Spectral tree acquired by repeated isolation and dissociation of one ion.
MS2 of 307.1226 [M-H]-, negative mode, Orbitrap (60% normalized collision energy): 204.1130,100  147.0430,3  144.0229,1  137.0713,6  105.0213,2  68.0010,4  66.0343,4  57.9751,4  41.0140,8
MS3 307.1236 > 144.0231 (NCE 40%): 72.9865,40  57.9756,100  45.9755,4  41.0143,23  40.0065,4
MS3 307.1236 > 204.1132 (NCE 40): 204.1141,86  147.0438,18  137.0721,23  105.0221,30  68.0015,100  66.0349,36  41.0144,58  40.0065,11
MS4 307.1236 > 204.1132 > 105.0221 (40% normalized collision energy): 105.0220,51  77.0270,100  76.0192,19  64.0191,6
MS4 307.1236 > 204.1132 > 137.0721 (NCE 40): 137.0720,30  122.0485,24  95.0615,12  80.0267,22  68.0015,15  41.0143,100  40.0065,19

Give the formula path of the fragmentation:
C14H19N4O2S- -(C10H13NO)-> C4H6N3OS-
formula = C14H20N4O2S
smiles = COCc1nnc(NC(=O)C(CC(C)C)n2cccc2)s1
name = N-[5-(methoxymethyl)-1,3,4-thiadiazol-2-yl]-4-methyl-2-(1H-pyrrol-1-yl)pentanamide
